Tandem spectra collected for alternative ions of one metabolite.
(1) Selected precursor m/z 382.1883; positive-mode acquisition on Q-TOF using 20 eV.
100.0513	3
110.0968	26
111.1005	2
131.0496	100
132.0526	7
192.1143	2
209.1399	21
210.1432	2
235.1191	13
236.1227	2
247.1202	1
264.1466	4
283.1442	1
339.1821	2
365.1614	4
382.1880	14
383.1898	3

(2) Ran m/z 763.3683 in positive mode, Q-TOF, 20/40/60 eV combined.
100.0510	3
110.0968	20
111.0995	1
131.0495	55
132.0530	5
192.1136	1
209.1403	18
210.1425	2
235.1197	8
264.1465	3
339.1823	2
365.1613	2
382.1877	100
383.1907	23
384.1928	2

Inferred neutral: 381.1810 from 382.1883 as [M+H]+, 381.1805 from 763.3683 as [2M+H]+
Deduce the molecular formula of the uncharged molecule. C20H23N5O3. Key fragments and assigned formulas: from the [M+H]+ precursor, 264.1466 C12H18N5O2+, 235.1191 C11H15N4O2+, 209.1399 C10H17N4O+, 131.0496 C9H7O+, 110.0968 C7H12N+. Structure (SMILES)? Cn1c(C2C(C3CC3)CCN2C(=O)NCc2cc3ccccc3o2)n[nH]c1=O.
